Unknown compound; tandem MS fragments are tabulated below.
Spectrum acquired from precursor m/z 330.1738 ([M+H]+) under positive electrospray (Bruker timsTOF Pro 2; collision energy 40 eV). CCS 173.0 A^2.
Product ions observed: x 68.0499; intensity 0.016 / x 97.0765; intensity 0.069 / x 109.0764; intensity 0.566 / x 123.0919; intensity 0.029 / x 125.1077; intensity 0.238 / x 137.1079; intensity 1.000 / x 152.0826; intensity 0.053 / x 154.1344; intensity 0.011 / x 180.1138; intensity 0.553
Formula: C17H20FN5O
Which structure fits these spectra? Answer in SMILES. CCn1nc(C)c(CNC(=O)NCc2ccc(C#N)cc2F)c1C
What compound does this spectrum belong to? 1-[(4-cyano-2-fluorophenyl)methyl]-3-[(1-ethyl-3,5-dimethyl-1H-pyrazol-4-yl)methyl]urea
